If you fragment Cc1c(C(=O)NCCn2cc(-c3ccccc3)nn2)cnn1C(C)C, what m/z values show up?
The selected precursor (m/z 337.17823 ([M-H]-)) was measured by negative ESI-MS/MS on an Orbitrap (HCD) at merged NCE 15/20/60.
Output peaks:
41.99801 0.04
89.03885 0.07
116.04996 0.27
117.04491 0.32
144.05601 1.00
193.04116 0.06
217.10834 0.07
337.17674 0.15
